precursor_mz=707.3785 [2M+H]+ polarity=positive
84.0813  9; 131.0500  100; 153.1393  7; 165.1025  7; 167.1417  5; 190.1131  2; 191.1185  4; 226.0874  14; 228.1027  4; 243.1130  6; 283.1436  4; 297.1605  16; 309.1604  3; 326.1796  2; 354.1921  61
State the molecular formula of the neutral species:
C19H23N5O2
Can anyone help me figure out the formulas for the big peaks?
354.1921 C19H24N5O2+; 131.0500 C9H7O+; 84.0813 C5H10N+
Identify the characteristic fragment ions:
84.0813 = tetrahydropyridinium (piperidine type)
Putative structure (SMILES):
Cc1c(C(=O)N(C)Cc2cc3ccccc3o2)nnn1C1CCNCC1
Which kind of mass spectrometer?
Bruker timsTOF Pro 2
Collision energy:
40 eV
CCS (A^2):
265.5
